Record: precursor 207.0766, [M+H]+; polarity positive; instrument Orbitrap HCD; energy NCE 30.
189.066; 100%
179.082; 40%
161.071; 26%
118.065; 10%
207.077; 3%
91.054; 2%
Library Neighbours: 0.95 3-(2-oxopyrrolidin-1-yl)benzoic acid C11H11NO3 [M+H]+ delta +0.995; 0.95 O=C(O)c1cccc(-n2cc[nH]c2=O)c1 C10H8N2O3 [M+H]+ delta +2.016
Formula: C10H10N2O3
Smiles: O=C(O)c1cccc(N2CCNC2=O)c1
